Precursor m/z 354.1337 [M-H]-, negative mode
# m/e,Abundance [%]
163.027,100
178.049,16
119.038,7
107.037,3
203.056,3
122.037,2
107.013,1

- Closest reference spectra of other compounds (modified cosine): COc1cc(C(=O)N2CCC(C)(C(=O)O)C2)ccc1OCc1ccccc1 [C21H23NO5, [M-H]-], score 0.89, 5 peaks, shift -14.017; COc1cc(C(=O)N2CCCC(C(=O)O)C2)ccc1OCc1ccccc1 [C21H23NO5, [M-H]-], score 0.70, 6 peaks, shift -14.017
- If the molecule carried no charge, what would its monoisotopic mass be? 355.1420
- Formula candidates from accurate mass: C15H21F4NO4 (+0.9 ppm), C9H23ClN9O2P (+2.5 ppm), C20H21NO5 (-2.8 ppm); 63 CHNOPSFCl formulas within 10 ppm
- Determine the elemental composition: C20H21NO5
- What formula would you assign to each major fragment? 178.049 C9H8NO3-; 163.027 C8H5NO3-; 119.038 C7H5NO-; 107.037 C6H5NO-
- Which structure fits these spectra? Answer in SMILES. COc1cc(C(=O)N2CCC(C(=O)O)C2)ccc1OCc1ccccc1
- Which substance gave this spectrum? 1-[4-(benzyloxy)-3-methoxybenzoyl]pyrrolidine-3-carboxylic acid
- Instrument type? Bruker timsTOF Pro 2
- Energy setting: 60 eV
- CCS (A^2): 197.3
